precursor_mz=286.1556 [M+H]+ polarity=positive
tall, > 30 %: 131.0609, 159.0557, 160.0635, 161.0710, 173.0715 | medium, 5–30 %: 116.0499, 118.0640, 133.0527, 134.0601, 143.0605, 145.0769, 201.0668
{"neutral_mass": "285.1477", "formula": "C16H19N3O2", "fragments": "173.0715 C10H9N2O+, 161.0710 C9H9N2O+, 160.0635 C9H8N2O+, 159.0557 C9H7N2O+, 145.0769 C9H9N2+, 143.0605 C9H7N2+, 131.0609 C8H7N2+, 118.0640 C8H8N+", "smiles": "O=C(COc1ccc(-n2cccn2)cc1)NCC1CCC1", "name": "N-(cyclobutylmethyl)-2-[4-(1H-pyrazol-1-yl)phenoxy]acetamide", "instrument": "Bruker timsTOF Pro 2", "collision_energy": "40 eV", "ccs": "177.9"}
